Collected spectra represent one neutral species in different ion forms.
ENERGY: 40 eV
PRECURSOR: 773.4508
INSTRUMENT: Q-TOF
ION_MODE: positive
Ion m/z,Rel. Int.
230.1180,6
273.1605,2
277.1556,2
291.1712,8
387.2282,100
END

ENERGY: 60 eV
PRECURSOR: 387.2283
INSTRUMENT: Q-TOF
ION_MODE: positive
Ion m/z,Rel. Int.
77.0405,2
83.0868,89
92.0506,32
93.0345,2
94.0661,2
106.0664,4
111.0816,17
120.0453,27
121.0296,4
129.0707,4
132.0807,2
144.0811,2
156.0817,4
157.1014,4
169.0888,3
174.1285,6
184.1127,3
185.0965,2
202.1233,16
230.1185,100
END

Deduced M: 386.2218 from 773.4508 as [2M+H]+; 386.2210 from 387.2283 as [M+H]+.
formula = C22H30N2O4
fragments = from the [2M+H]+ precursor, 387.2282 C22H31N2O4+, 291.1712 C16H23N2O3+, 230.1180 C14H16NO2+
smiles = O=C(Nc1cccc(C(=O)N2CCOC3(CCOCC3)C2)c1)C1CCCCC1
name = N-(3-{1,9-dioxa-4-azaspiro[5.5]undecane-4-carbonyl}phenyl)cyclohexanecarboxamide
